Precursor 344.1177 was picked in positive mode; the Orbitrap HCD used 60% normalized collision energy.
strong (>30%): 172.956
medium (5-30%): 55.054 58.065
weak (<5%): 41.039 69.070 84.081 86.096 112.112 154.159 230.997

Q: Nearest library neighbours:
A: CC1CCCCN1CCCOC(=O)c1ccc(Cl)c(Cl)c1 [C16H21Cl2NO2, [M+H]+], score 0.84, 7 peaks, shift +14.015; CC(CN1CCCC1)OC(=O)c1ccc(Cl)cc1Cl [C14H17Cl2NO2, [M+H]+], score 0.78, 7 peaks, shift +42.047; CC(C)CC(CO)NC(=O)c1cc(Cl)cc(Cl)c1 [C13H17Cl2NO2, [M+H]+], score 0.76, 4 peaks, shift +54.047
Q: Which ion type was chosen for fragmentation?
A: [M+H]+
Q: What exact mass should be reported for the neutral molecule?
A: 343.1106
Q: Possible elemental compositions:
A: C8H19ClFN9OS (-0.5 ppm), C17H23Cl2NO2 (-0.5 ppm), C14H19FN3O4P (+2.0 ppm), C13H18FN5O3S (-3.0 ppm); 34 CHNOPSFCl formulas within 5 ppm
Q: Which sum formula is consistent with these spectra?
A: C17H23Cl2NO2
Q: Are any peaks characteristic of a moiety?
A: 84.081 = tetrahydropyridinium (piperidine type)
Q: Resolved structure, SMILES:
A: c1(Cl)ccc(C(=O)OC(C)CN2C(C)CCCC2C)c(Cl)c1
Q: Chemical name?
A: 1-(2,6-dimethylpiperidin-1-yl)propan-2-yl 2,4-dichlorobenzoate
